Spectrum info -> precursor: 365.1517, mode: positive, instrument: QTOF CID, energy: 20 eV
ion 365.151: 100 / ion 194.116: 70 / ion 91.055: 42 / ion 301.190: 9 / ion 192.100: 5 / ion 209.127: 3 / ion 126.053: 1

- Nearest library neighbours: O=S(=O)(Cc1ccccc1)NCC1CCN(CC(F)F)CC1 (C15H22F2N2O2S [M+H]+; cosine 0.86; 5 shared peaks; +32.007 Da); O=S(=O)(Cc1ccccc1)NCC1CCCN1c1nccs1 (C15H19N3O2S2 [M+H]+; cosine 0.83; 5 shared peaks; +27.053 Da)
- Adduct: [M+H]+
- Proposed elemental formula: C16H23F3N2O2S
- Which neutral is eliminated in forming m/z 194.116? C7H9NO2S
- Structure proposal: CC(NS(=O)(=O)Cc1ccccc1)C1CCN(CC(F)(F)F)CC1
